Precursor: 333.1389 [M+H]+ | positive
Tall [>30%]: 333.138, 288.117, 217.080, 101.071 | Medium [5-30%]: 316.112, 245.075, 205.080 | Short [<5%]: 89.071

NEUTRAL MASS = 332.1307
FORMULA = C16H20N4O2S
FRAGMENTS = 288.117 C15H18N3OS+, 245.075 C13H13N2OS+, 217.080 C12H13N2S+, 205.080 C11H13N2S+, 101.071 C4H9N2O+
SMILES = n1cc(Cc2cccc(C)c2)sc1NC(=O)CN(C)CC(N)=O
INSTRUMENT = Bruker timsTOF Pro 2
COLLISION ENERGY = 20 eV
CCS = 182.8
